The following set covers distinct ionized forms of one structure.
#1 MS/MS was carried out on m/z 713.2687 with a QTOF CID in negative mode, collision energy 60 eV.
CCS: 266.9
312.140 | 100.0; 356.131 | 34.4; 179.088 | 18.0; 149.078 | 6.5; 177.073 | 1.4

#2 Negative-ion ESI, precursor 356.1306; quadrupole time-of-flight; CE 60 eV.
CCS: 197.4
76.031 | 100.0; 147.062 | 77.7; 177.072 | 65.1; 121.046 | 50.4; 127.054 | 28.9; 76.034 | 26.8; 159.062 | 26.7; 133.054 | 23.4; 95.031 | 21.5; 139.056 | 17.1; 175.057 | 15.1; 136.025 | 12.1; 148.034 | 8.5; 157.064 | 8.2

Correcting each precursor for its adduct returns 357.1380 from 713.2687 as [2M-H]-; 357.1379 from 356.1306 as [M-H]-.
MolecularFormula: C20H20FNO4. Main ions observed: from the [M-H]- precursor, 177.072 C11H10FO-; 147.062 C10H8F-; 127.054 C10H7-; 121.046 C8H6F-; 76.031 C6H4-. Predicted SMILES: O=C(O)c1ccc(C(=O)NCC2(c3ccc(F)cc3)CCOCC2)cc1.
